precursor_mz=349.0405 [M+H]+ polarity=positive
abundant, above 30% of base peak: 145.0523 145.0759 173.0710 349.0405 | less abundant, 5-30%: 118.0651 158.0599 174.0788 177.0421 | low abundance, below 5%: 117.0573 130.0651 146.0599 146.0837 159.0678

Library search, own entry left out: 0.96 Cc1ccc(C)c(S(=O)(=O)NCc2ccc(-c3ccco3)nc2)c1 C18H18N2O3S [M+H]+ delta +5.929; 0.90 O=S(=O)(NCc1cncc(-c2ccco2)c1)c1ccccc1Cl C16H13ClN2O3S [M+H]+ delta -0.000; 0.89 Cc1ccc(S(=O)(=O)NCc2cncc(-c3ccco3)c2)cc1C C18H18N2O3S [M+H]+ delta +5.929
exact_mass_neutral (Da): 348.0335
Candidate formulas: C14H6F6N2O2 (-0.4 ppm), C16H13ClN2O3S (-0.9 ppm), C9H12F4N4O2S2 (-1.6 ppm); 69 CHNOPSFCl formulas within 5 ppm
What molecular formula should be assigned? C16H13ClN2O3S
Label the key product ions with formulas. 174.0788 C10H10N2O+, 173.0710 C10H9N2O+, 158.0599 C10H8NO+, 146.0837 C9H10N2+, 145.0759 C9H9N2+, 130.0651 C9H8N+, 118.0651 C8H8N+, 117.0573 C8H7N+
Single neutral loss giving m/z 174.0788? C6H4ClO2S
SMILES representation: O=S(=O)(NCc1ccc(-c2ccoc2)nc1)c1ccccc1Cl
MS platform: Orbitrap ID-X
Collision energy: NCE 20/45/60 merged
